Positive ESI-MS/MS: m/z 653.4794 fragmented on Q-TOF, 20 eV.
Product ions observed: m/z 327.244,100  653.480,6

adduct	[2M+H]+
formula	C21H30N2O
fragments	327.244 C21H31N2O+
